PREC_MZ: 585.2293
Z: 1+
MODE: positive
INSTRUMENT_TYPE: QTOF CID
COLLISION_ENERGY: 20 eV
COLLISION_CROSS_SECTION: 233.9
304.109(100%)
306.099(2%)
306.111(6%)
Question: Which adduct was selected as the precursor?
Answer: [2M+Na]+
Question: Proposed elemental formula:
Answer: C13H19N3O2S
